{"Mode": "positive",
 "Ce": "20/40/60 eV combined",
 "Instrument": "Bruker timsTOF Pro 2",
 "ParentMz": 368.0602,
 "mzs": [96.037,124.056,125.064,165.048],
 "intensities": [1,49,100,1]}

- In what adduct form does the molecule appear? [M+H]+
- Formula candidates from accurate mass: C16H14FNO6S (+0.9 ppm), C12H13F3N3O5P (-4.3 ppm), C14H14ClN5O3S (+6.4 ppm), C20H6FN5O2 (+6.5 ppm), C10H23Cl2N3O3S2 (-7.8 ppm); 139 CHNOPSFCl formulas within 10 ppm
- Elemental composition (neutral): C16H14FNO6S
- Key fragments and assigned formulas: 124.056 C7H7FN+
- Proposed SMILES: CN(c1ccc(F)cc1)S(=O)(=O)c1cc2c(c(C(=O)O)c1)OCCO2
- Name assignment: 7-[(4-fluorophenyl)(methyl)sulfamoyl]-2,3-dihydro-1,4-benzodioxine-5-carboxylic acid
